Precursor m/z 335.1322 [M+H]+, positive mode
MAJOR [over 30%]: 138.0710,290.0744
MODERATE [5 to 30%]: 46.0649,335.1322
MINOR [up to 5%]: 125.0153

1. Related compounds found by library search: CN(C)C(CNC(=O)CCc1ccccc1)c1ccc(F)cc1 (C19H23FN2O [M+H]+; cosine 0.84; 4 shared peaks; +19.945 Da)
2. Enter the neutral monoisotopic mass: 334.1248
3. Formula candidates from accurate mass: C18H20ClFN2O (+0.3 ppm), C18H22O4S (+3.1 ppm), C12H24F2O6S (-3.7 ppm), C16H19FN4OS (-4.3 ppm), C11H17ClF2N8 (+4.9 ppm); 33 CHNOPSFCl formulas within 5 ppm
4. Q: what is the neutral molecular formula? C18H20ClFN2O
5. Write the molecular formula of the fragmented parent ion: C18H21ClFN2O+
6. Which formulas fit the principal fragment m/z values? 290.0744 C16H14ClFNO+, 138.0710 C8H9FN+, 125.0153 C7H6Cl+, 46.0649 C2H8N+
7. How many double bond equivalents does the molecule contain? 9
8. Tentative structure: CN(C)C(CNC(=O)Cc1ccc(Cl)cc1)c1ccc(F)cc1
9. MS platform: Orbitrap ID-X
10. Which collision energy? 20% (normalized)
